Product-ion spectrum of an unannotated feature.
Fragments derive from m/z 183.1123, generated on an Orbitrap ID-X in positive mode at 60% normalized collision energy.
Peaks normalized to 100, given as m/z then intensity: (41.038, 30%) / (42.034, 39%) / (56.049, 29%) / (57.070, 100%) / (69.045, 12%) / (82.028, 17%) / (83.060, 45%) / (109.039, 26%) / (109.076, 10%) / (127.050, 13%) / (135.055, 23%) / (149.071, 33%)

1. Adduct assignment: [M+H]+
2. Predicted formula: C9H14N2O2
3. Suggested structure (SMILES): Cn1cc(C(=O)O)c(C(C)(C)C)n1
